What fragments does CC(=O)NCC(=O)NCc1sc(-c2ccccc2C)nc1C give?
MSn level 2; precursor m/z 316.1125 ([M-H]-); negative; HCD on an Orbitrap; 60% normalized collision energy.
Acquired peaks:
41.9980 = 17 (CNO-) / 70.9955 = 100 / 73.0401 = 63 (C2H5N2O-) / 97.0400 = 5 (C4H5N2O-) / 98.0241 = 2 (C4H4NO2-)
100.0220 = 14 (C4H6NS-) / 115.0506 = 9 (C4H7N2O2-) / 123.0557 = 5 / 150.0375 = 5 / 188.0530 = 2 (C11H10NS-)
